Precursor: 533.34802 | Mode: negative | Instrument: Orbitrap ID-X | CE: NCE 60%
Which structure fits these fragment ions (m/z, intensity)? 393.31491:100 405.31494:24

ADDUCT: [M+HCOO]-
NEUTRAL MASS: 488.3502
FORMULA: C30H48O5
FRAGMENTS: 405.31494 C29H41O-, 393.31491 C28H41O-
CLASS: Lipids and lipid-like molecules / Prenol lipids
GROUPS: carboxylic acid; alcohol
NAME: Caulophyllogenin
SMILES: CC1(C)CCC2(C(=O)O)C(O)CC3(C)C(=CCC4C5(C)CCC(O)C(C)(CO)C5CCC43C)C2C1
REPORTED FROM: Prunella vulgaris
